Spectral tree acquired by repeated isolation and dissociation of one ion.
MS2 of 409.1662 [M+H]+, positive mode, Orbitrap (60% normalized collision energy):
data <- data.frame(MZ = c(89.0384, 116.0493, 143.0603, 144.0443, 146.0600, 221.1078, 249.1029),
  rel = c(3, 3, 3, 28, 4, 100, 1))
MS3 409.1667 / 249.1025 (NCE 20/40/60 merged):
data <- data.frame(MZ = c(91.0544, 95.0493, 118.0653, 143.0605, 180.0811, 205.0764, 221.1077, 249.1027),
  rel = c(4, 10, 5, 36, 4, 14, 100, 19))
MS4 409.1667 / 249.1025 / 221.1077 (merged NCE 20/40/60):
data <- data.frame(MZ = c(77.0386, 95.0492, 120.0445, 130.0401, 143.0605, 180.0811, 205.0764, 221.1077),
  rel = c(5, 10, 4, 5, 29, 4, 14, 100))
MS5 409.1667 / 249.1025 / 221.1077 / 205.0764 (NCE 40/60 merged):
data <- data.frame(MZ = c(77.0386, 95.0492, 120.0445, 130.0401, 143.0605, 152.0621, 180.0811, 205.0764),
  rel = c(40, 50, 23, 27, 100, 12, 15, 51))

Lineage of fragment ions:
C25H21N4O2+, minus C9H8N2O gives C16H13N2O+, minus CO gives C15H13N2+, minus CH4 gives C14H9N2+
{"formula": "C25H20N4O2", "class": "Carboxylic acids and derivatives / Amino acids, peptides, and analogues", "name": "Devazepide", "smiles": "CN1C(=O)C(NC(=O)c2cc3ccccc3[nH]2)N=C(c2ccccc2)c2ccccc21"}
